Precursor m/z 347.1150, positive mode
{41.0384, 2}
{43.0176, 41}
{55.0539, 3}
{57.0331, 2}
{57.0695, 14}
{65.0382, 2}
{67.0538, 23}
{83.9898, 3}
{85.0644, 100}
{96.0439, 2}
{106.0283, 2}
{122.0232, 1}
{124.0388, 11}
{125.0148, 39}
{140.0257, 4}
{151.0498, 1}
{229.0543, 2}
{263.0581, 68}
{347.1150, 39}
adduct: [M+H]+
candidate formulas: C10H23ClN4O5S (-0.1 ppm), C8H17ClF2N8O3 (-0.9 ppm), C18H19ClN2O3 (-2.0 ppm); 46 CHNOPSFCl formulas within 5 ppm
formula: C18H19ClN2O3
smiles: O=C(NCc1ccc(Cl)cc1)c1ccc(OCC2CCCO2)nc1
instrument: Orbitrap ID-X
collision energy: merged NCE 20/30/60
